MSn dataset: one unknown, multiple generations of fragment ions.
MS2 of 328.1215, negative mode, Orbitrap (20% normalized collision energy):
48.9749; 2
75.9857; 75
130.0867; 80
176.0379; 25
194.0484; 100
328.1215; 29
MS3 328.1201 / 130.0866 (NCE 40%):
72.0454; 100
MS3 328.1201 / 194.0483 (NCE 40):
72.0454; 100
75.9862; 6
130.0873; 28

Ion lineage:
C15H22NO5S-, minus C9H10O3S gives C6H12NO2-
C15H22NO5S-, minus C9H10O gives C6H12NO4S-
- How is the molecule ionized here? [M-H]-
- Which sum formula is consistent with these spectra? C15H23NO5S
- In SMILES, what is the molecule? COc1ccc(CCS(=O)(=O)NCC2(O)CCOCC2)cc1
